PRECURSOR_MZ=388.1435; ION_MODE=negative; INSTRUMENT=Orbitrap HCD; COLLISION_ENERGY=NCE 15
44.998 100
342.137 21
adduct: [M+HCOO]-
neutral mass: 343.1445
candidate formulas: C14H27F2NO2S2 (+0.5 ppm), C17H18FN5O2 (+2.5 ppm), C17H21N5OS (-4.0 ppm); 26 CHNOPSFCl formulas within 5 ppm
formula: C17H18FN5O2
precursor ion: C18H19FN5O4-
fragments: 342.137 C17H17FN5O2-
neutral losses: CH2O2 (formic acid from the adduct) to 342.137
rdbe: 11
groups: amide; benzene ring; piperidine; pyrazole; aryl fluoride
smiles: Cn1cc(C(=O)NC2CCN(c3nc4c(F)cccc4o3)CC2)cn1
name: N-[1-(4-fluoro-1,3-benzoxazol-2-yl)piperidin-4-yl]-1-methyl-1H-pyrazole-4-carboxamide
